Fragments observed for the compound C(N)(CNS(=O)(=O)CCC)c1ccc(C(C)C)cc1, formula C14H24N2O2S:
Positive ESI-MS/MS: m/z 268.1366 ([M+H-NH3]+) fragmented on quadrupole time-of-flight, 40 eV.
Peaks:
peak_mz	RelativeIntensity
77.0402	0.05
91.0553	0.33
93.0707	0.06
103.0553	0.32
117.0579	0.10
118.0660	1.00
120.0818	0.98
128.0627	0.03
129.0716	0.09
131.0728	0.03
146.0973	0.31
162.1282	0.09
